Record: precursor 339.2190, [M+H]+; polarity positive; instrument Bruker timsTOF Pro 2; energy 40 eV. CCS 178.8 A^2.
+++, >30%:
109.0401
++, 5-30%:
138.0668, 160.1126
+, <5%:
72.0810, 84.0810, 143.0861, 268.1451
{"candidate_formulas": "C18H31N2O2P (-1.7 ppm), C19H31ClN2O (-2.3 ppm), C20H26N4O (+3.1 ppm); 23 CHNOPSFCl formulas within 10 ppm", "formula": "C20H26N4O", "neutral_losses": "C4H9N (pyrrolidine) to 268.1451", "rdbe": "10", "groups": "amide, tertiary amine, benzene ring, piperidine, pyrrolidine, pyrazole", "smiles": "Cc1[nH]ncc1C(=O)N1CCC(c2ccccc2)(N2CCCC2)CC1"}
